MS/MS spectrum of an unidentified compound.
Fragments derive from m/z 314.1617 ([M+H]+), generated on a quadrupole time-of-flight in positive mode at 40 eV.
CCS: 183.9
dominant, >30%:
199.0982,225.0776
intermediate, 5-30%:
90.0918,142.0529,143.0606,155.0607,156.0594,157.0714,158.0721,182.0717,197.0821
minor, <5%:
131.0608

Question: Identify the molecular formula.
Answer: C16H19N5O2
Question: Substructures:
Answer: alcohol, nitrile, urea, benzene ring, pyrazole
Question: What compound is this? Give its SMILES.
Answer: CCC(CO)NC(=O)Nc1cc(C)n(-c2cccc(C#N)c2)n1
Question: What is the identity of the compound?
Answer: 1-[1-(3-cyanophenyl)-5-methyl-1H-pyrazol-3-yl]-3-[(2S)-1-hydroxybutan-2-yl]urea
